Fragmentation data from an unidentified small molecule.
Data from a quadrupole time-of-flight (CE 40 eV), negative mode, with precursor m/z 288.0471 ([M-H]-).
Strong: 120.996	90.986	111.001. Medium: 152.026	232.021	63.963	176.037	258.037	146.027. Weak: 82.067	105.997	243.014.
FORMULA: C12H16ClNO3S
SMILES: CC(C)(NS(=O)(=O)C1COC1)c1ccc(Cl)cc1
